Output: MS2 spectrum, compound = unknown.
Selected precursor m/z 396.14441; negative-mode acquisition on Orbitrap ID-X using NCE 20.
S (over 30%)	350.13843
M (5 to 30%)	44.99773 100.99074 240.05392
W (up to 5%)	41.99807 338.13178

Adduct [M+HCOO]- -> M = 396.14441 - 44.9982 = 351.1462 Da
Elemental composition C16H22ClN5O2 (0.0 ppm, RDBE 8), picked from 30 formulas within 5 ppm.
Peak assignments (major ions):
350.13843 C16H21ClN5O2-, loss of formic acid from the adduct (CH2O2)
240.05392 C10H11ClN3O2-, loss of C7H12N2O2
100.99074 C3H2ClN2-, loss of C14H21N3O4
41.99807 CNO-, loss of C16H23ClN4O3; cyanate
The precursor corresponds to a C16H22ClN5O2 species with structure Cc1cc(CC(=O)NC2CC(Cn3cc(Cl)cn3)CC2O)n(C)n1.
